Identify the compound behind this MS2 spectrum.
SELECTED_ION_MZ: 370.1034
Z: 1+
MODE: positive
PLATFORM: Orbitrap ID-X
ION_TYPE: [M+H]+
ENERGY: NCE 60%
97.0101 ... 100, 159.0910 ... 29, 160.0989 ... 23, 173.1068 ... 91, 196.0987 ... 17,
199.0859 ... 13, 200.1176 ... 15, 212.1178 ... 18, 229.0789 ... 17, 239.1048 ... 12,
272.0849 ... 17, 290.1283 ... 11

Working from [M+H]+: M = 370.1034 - 1.0073 = 369.0961 Da.
At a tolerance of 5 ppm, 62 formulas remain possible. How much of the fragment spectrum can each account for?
C16H17F2N3O3S +0.7 ppm, 100%
C9H17F2N9OS2 -1.2 ppm, 100%
C19H19N3OS2 -2.3 ppm, 100%
C11H18ClF2N7OS +3.0 ppm, 100%
Rather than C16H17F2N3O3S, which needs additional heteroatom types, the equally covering C19H19N3OS2 is selected (-2.3 ppm, RDBE 12).
Assign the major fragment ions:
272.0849 C14H14N3OS+, loss of C5H6S
239.1048 C14H13N3O+, loss of C5H7S2
229.0789 C13H13N2S+, loss of C6H7NOS
212.1178 C13H14N3+, loss of C6H6OS2
200.1176 C12H14N3+, loss of C7H6OS2
196.0987 C13H12N2+, loss of C6H8NOS2
97.0101 C5H5S+, loss of C14H15N3OS
What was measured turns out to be Cc1cccc(-n2nc3c(c2NC(=O)Cc2cccs2)CSC3)c1C, i.e. C19H19N3OS2.
